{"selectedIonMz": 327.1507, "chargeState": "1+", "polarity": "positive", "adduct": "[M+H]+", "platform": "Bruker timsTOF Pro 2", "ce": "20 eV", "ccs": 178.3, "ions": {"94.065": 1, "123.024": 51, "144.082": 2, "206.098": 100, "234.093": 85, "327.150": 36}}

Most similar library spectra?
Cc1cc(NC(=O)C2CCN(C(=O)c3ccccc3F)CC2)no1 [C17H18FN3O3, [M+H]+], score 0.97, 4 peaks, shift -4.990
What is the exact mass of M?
326.1431
What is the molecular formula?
C19H19FN2O2
Write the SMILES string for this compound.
O=C(Nc1ccccc1)C1CCCN(C(=O)c2ccccc2F)C1
